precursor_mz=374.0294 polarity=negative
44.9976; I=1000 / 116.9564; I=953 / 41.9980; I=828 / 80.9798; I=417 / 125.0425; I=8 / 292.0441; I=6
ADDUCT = [M+HCOO]-
CANDIDATE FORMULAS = C14H16ClNO2S2 (+0.3 ppm), C10H13ClFNO8 (-0.5 ppm), C10H6F3N7OS (+1.6 ppm), C11H17ClFNO3S2 (-3.2 ppm), C7H4F5N7O3 (+4.9 ppm); 51 CHNOPSFCl formulas within 5 ppm
FORMULA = C14H16ClNO2S2
FRAGMENTS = 116.9564 C4H2ClS-, 80.9798 C4HS-, 41.9980 CNO-
GROUPS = amide, alcohol, thiophene, aryl chloride
SMILES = O=C(NCCC(CCO)c1cccs1)c1ccc(Cl)s1
INSTRUMENT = Orbitrap ID-X
COLLISION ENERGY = 60% (normalized)
